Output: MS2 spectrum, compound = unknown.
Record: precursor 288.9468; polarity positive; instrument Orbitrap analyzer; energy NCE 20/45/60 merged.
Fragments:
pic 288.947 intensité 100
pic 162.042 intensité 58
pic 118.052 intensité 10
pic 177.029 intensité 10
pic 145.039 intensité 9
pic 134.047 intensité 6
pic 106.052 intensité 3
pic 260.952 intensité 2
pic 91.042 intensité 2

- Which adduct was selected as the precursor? [M+H]+
- Best-fit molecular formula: C8H5IN2O2
- 2D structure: O=C(O)c1cnc2c(I)c[nH]c2c1
